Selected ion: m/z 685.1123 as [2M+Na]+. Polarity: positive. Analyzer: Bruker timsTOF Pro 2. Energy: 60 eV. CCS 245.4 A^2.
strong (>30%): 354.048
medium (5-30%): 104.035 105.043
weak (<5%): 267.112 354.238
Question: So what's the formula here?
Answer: C13H12F3N3O2S
Question: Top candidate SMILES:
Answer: Cn1cnc(S(=O)(=O)N2CCc3c2cccc3C(F)(F)F)c1
